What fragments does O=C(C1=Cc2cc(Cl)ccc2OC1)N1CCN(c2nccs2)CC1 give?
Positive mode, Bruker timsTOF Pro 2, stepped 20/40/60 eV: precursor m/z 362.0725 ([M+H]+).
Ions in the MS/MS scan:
> 30 %:
193.0055; 165.0104; 149.0156
5–30 %:
362.0729; 114.0468; 102.0469; 101.0390
≤ 5 %:
137.0159
